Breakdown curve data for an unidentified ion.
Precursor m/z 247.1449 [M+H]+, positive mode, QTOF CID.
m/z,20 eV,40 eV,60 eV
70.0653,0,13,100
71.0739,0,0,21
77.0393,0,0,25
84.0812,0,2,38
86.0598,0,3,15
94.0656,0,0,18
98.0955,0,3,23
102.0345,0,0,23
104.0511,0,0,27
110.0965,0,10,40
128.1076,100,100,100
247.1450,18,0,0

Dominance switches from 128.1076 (C7H14NO+) to 70.0653 (C4H8N+) across the collision energy range.
1. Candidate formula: C14H18N2O2
2. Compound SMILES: CC1CN(Cc2nc3ccccc3o2)C(C)CO1
